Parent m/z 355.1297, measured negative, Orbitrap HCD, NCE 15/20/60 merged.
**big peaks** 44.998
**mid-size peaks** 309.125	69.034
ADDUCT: [M+HCOO]-
CANDIDATE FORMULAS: C18H18N2O3 (-0.8 ppm), C10H20ClFN6O2 (-1.7 ppm), C15H19FN2O4 (-4.5 ppm); 21 CHNOPSFCl formulas within 5 ppm
FORMULA: C18H18N2O3
NEUTRAL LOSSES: CH2O2 (formic acid from the adduct) to 309.125
SMILES: Cc1noc(C)c1CC(=O)NCc1ccc(-c2ccoc2)cc1
